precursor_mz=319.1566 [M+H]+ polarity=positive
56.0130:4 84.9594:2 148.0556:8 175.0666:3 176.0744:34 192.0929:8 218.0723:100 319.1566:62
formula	C16H19FN4O2
fragments	218.0723 C11H9FN3O+; 192.0929 C10H11FN3+; 176.0744 C10H9FN2+; 175.0666 C10H8FN2+; 56.0130 C2H2NO+
groups	urea; benzene ring; imidazole; aryl fluoride
smiles	CC1(NC(=O)NCc2ccc(-n3ccnc3)c(F)c2)CCOC1
instrument	Orbitrap ID-X
collision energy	NCE 20/30/45/60 merged
